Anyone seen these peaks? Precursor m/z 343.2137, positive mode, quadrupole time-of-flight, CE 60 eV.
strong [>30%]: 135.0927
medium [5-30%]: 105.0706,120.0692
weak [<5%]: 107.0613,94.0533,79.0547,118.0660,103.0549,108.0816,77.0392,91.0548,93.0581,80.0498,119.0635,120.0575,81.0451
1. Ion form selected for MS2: [M+H]+
2. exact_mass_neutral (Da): 342.2056
3. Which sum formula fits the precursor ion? C19H27N4O2+
4. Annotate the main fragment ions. 135.0927 C8H11N2+; 120.0692 C7H8N2+; 107.0613 C6H7N2+; 105.0706 C8H9+; 94.0533 C5H6N2+
5. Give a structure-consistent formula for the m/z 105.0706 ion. C8H9+
6. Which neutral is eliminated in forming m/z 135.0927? C11H16N2O2
7. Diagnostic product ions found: 77.0392 = phenyl
8. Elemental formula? C19H26N4O2
9. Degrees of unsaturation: 9
10. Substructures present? methoxy, urea, benzene ring, imidazole
11. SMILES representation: COc1ccccc1CCN(C)C(=O)NCc1cn2c(n1)CCCC2
12. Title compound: 3-({5H,6H,7H,8H-imidazo[1,2-a]pyridin-2-yl}methyl)-1-[2-(2-methoxyphenyl)ethyl]-1-methylurea
